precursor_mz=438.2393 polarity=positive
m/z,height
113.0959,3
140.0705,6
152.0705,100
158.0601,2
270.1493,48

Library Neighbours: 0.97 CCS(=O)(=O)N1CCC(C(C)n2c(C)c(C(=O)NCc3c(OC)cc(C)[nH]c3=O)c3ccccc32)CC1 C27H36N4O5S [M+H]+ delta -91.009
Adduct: [M+H]+
Neutral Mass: 437.2315
Formula: C25H31N3O4
Smiles: COc1cc(C)[nH]c(=O)c1CNC(=O)c1c(C)n(C(C)C2CCOCC2)c2ccccc12
Instrument: Orbitrap ID-X
Collision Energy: NCE 30%
